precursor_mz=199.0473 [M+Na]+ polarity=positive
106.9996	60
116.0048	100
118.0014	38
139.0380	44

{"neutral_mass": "176.0586", "formula": "C9H8N2O2", "smiles": "n1cn2ccc(C)cc2c1C(=O)O", "name": "7-methylimidazo[1,5-a]pyridine-1-carboxylic acid", "instrument": "Orbitrap ID-X", "collision_energy": "30% (normalized)"}
